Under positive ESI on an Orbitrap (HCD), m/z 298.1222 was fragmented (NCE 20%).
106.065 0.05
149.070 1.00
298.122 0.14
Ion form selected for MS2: [M+H]+
What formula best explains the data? C13H19N3O3S
Precursor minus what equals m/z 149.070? C5H11NO2S
SMILES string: CC(NC(=O)N1CCCS(=O)(=O)CC1)c1ccccn1
